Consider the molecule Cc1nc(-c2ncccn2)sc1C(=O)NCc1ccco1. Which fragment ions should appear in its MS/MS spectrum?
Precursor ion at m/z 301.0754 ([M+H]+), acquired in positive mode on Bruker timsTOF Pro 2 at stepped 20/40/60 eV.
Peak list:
low abundance (up to 5%): m/z 70.9952, 73.0107, 123.0021 [C5H3N2S+], 134.0716, 137.0172 [C6H5N2S+], 180.0401, 79.0293 [C4H3N2+]
less abundant (5 to 30%): m/z 204.0231 [C9H6N3OS+], 233.0492 [C10H9N4OS+], 81.0336 [C5H5O+], 106.0405, 176.0283 [C8H6N3S+]
abundant (over 30%): m/z 301.0757 [C14H13N4O2S+], 178.0441 [C8H8N3S+], 221.0498 [C9H9N4OS+]
